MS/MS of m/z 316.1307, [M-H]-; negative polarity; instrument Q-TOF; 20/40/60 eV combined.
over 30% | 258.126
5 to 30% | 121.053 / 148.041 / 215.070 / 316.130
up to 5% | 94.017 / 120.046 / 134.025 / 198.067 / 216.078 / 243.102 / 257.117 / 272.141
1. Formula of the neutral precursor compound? C16H19N3O4
2. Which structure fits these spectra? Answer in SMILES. Cc1cc(OCC(=O)O)ccc1NC(=O)c1ccn(C(C)C)n1
3. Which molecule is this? 2-{3-methyl-4-[1-(propan-2-yl)-1H-pyrazole-3-amido]phenoxy}acetic acid
